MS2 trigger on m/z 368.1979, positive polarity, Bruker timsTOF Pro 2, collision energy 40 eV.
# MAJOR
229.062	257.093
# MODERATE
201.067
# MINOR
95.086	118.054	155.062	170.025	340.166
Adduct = [M+H]+
Formula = C21H25N3O3
Smiles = CCOC(=O)c1cnn(-c2ccc(C(=O)N3CCCC4(CC4)C3)cc2)c1C
Name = ethyl 1-(4-{5-azaspiro[2.5]octane-5-carbonyl}phenyl)-5-methyl-1H-pyrazole-4-carboxylate
